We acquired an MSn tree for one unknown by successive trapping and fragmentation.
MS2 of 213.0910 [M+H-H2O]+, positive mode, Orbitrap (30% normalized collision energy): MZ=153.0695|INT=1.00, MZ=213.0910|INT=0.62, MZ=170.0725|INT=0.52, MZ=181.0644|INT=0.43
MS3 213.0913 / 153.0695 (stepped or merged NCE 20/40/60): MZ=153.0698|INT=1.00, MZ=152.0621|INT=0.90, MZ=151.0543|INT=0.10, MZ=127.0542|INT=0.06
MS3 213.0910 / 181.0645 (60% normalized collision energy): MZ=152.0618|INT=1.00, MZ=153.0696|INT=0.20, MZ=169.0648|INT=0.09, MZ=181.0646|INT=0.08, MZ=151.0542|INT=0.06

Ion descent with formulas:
C14H13O2+, minus C2H4O2 gives C12H9+
C14H13O2+, minus CH4O gives C13H9O+
Empirical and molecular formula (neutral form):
C14H14O3
Any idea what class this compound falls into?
Kavalactones
Predicted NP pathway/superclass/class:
Shikimates and Phenylpropanoids > Styrylpyrones > Kavalactones and derivatives
Structure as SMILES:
COC1=CC(=O)OC(C=Cc2ccccc2)C1
Can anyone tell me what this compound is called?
Kawain
What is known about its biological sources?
Piper methysticum, Piper majusculum, Piper peltatum and others
